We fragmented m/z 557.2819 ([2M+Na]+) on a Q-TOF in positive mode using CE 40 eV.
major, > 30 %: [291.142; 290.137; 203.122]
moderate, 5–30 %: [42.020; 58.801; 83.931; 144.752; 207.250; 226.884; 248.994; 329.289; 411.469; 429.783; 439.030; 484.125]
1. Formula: C14H21NO4
2. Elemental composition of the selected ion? C28H42N2NaO8+
